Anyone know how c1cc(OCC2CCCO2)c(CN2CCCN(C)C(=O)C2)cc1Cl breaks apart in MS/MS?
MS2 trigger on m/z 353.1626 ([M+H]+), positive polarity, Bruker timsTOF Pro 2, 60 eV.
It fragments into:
91.055 345
115.055 628
117.071 576
125.016 976
131.050 509
145.066 361
146.073 999
155.026 225
